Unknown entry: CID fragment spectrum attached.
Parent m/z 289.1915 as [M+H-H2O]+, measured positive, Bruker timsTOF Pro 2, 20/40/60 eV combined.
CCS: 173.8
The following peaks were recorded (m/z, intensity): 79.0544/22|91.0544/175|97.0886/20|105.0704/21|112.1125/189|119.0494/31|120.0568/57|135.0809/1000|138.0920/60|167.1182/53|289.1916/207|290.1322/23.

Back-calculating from [M+H-H2O]+, 289.1915 + 17.0033 yields a neutral mass of 306.1948 Da.
We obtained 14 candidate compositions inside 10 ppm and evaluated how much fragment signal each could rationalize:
C17H26N2O3 +1.5 ppm, 99%
C12H27ClN6O +4.2 ppm, 76%
C11H27N6O2P +4.8 ppm, 97%
C10H23FN8O2 +6.5 ppm, 97%
C17H26N2O3 is favoured by the fragmentation data (+1.5 ppm; RDBE 6).
Can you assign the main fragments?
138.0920 C8H12NO+, loss of C9H13NO
135.0809 C9H11O+, loss of C8H14N2O
120.0568 C8H8O+, loss of C9H17N2O
112.1125 C7H14N+, loss of C10H11NO2
91.0544 C7H7+, loss of C10H18N2O2; benzyl/tropylium
Best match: COc1ccc(CNC(=O)N2CCCC2C(C)(C)O)cc1C [C17H26N2O3]
